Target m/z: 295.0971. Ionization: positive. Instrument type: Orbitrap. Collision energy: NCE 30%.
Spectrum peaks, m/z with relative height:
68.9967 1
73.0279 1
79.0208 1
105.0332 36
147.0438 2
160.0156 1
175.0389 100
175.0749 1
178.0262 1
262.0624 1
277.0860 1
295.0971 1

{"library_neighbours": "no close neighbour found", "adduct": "[M+H]+", "formula": "C18H14O4", "fragments": "175.0389 C10H7O3+, 105.0332 C7H5O+", "diagnostic_ions": "105.0332 = benzoyl", "name": "Pongamol", "smiles": "COc1c(C(=O)CC(=O)c2ccccc2)ccc2occc12"}
